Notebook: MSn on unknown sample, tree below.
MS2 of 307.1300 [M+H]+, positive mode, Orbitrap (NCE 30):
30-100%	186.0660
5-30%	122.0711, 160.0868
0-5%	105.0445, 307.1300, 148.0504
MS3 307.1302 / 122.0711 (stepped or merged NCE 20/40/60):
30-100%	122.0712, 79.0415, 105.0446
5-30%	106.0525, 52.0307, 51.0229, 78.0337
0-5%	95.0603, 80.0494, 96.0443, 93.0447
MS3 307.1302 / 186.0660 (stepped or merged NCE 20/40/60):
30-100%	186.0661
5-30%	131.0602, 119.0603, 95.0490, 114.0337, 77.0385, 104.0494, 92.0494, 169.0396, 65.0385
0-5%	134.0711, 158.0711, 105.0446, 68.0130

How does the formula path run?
C16H15N6O+, minus C10H7N3O gives C6H8N3+
C16H15N6O+, minus C6H7N3 gives C10H8N3O+
1. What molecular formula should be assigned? C16H14N6O
2. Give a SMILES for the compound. Nc1c(C(=O)NN=Cc2cccnc2)cnn1-c1ccccc1
3. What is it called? 5-amino-1-phenyl-N'-(3-pyridinylmethylene)-1H-pyrazole-4-carbohydrazide
